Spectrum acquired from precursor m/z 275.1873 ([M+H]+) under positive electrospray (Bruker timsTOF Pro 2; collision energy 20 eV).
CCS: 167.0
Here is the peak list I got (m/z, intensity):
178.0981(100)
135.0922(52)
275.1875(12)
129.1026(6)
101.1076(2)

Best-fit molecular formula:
C15H22N4O
Functional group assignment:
urea; imidazole
Assigned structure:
C=CCN(CC=C)C(=O)NCc1cn2c(n1)CCCC2
Compound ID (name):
1-({5H,6H,7H,8H-imidazo[1,2-a]pyridin-2-yl}methyl)-3,3-bis(prop-2-en-1-yl)urea
